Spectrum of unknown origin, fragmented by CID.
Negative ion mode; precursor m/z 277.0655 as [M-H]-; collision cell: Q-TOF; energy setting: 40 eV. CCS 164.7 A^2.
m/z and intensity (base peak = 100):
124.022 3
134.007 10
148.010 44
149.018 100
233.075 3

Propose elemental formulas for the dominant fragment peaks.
233.075 C12H13N2OS-; 149.018 C7H5N2S-; 148.010 C7H4N2S-; 134.007 C7H4NS-
Write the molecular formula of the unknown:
C13H14N2O3S
How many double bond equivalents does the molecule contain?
8
Top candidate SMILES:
C1(C(=O)O)CC(O)C(Nc2nc3ccccc3s2)C1
